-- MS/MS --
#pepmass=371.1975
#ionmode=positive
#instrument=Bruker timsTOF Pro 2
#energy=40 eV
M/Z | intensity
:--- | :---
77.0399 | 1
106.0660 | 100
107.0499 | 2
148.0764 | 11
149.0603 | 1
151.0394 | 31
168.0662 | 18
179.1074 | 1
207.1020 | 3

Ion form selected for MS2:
[M+H]+
What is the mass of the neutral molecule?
370.1893
Formulas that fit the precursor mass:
C12H28FN6O4P (+2.3 ppm), C21H26N2O4 (+2.6 ppm), C16H35ClN2OS2 (+6.2 ppm), C22H27FN2S (+6.3 ppm); 59 CHNOPSFCl formulas within 10 ppm
Based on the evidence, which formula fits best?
C21H26N2O4
What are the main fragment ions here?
168.0662 C8H10NO3+, 151.0394 C8H7O3+, 148.0764 C9H10NO+, 106.0660 C7H8N+
Assigned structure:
CC(=O)Nc1ccc(CNC(=O)c2ccc(OC)cc2OCC(C)C)cc1
